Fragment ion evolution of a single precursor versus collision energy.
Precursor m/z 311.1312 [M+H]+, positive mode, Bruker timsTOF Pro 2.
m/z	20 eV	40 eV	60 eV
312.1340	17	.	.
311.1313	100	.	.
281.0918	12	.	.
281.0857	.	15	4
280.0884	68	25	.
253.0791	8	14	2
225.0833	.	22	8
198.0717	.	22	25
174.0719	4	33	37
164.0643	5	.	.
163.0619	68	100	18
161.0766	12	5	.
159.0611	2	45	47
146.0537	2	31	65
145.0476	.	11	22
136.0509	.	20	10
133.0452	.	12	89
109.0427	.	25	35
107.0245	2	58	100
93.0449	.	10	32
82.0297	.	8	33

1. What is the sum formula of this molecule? C17H15FN4O
2. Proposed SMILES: Cc1noc2ncnc(N3CC=C(c4ccccc4F)CC3)c12
